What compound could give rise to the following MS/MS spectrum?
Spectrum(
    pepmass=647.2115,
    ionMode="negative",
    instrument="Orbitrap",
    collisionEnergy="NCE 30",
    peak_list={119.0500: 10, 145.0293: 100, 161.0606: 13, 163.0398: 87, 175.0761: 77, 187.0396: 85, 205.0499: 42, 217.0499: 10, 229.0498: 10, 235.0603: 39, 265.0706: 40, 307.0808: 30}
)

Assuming [M-H]-, subtracting the adduct gives 647.2115 + 1.0073 = 648.2188 Da for the neutral.
Even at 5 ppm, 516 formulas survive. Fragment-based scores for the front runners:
C32H36N6O5S2 -0.1 ppm, 100%
C25H38Cl2N8O8 -0.3 ppm, 100%
C35H36O12 -2.9 ppm, 100%
Fragment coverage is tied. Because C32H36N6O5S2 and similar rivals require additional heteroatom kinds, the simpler C35H36O12 is chosen (-2.9 ppm; RDBE 18).
Breaking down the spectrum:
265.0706 C13H13O6-, loss of C22H22O6
235.0603 C12H11O5-, loss of C23H24O7
205.0499 C11H9O4-, loss of C24H26O8
187.0396 C11H7O3-, loss of C24H28O9
175.0761 C11H11O2-, loss of C24H24O10
163.0398 C9H7O3-, loss of C26H28O9; coumarate
145.0293 C9H5O2-, loss of C26H30O10
Putative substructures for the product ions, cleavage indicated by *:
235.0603 *C(O)C(O)C(*)OC(=O)C=Cc1ccc(O)cc1
187.0396 *C(*)COC(=O)C=Cc1ccc(O)cc1
175.0761 *C1Cc2cc(O)cc(O)c2C(C)C1
Everything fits feroxin B, C35H36O12, SMILES CC1CC(OC2OC(COC(=O)C=Cc3ccc(O)cc3)C(OC(=O)C=Cc3ccc(O)cc3)C(O)C2O)Cc2cc(O)cc(O)c21.
